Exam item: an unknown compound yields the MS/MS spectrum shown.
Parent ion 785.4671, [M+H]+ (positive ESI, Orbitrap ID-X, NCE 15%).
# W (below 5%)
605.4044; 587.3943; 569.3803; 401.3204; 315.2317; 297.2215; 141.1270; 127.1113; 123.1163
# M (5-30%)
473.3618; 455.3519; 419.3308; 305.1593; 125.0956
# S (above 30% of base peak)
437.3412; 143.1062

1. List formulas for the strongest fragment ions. 455.3519 C30H47O3+, 437.3412 C30H45O2+, 143.1062 C8H15O2+
2. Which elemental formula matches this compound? C41H68O14
3. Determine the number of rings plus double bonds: 8
4. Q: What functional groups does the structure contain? alcohol; glycoside; steroid-type tetracycle
5. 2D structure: CC(C)(OC1OC(CO)C(O)C(O)C1O)C1CCC(C)(C2C(O)CC3(C)C4CC(O)C5C(C)(C)C(OC6OCC(O)C(O)C6O)CCC56CC46CCC23C)O1
6. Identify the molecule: Isoastragaloside IV
7. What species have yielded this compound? Astragalus mongholicus, Astragalus membranaceus and 1 more
